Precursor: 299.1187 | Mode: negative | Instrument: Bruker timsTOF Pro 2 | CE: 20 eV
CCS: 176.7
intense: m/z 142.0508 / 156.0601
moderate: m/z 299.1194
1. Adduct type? [M-H]-
2. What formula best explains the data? C12H20N4O3S
3. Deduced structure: CC(C)(C)c1nnc(NC(=O)NC2(CO)CCOC2)s1
